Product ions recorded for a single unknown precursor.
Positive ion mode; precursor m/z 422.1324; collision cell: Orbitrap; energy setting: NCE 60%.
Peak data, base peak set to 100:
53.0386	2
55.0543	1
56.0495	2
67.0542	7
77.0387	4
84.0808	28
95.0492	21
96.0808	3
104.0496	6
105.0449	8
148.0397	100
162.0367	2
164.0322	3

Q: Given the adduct [M+H]+, what is the neutral mass? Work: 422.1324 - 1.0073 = 421.1251 Da.
5 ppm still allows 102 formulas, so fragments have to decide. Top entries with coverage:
C20H18F3N3O4 +0.4 ppm, 100%
C18H15N9O4 +1.0 ppm, 100%
C15H16FN9O5 -1.7 ppm, 100%
Candidates C20H18F3N3O4 and C18H15N9O4 share identical fragment coverage; final call C20H18F3N3O4 (+0.4 ppm, RDBE 12).
Assign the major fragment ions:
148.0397 C8H6NO2+, loss of C12H13F3N2O2
104.0496 C7H6N+, loss of C13H13F3N2O4
96.0808 C6H10N+, loss of C14H9F3N2O4
95.0492 C6H7O+, loss of C14H12F3N3O3
84.0808 C5H10N+, loss of C15H9F3N2O4
77.0387 C6H5+, loss of C14H14F3N3O4; phenyl
67.0542 C5H7+, loss of C15H12F3N3O4
So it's C(F)(F)(F)c1cccc(OCC2CCN(C(=O)Cn3c(=O)oc4ccccc43)C2)n1, which fits C20H18F3N3O4.
